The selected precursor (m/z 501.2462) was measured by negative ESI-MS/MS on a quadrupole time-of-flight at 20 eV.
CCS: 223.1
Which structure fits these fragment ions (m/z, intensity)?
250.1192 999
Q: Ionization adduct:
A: [2M-H]-
Q: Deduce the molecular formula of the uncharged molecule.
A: C12H17N3O3
Q: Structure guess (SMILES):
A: Cc1[nH]ncc1C(=O)NC1CCC(C(=O)O)CC1
